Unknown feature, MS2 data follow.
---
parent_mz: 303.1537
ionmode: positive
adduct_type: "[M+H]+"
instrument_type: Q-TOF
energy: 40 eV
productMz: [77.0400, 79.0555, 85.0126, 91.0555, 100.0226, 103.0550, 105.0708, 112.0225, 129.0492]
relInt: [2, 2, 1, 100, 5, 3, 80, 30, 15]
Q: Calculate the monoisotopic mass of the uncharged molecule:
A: 302.1453
Q: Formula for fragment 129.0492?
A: C5H9N2S+
Q: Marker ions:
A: 91.0555 = benzyl/tropylium
Q: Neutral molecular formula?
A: C17H22N2OS
Q: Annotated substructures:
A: amide, benzene ring, thiazole
Q: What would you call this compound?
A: 3-methyl-2-phenyl-N-[2-(1,3-thiazol-4-yl)ethyl]pentanamide
Q: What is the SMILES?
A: CCC(C)C(C(=O)NCCc1cscn1)c1ccccc1
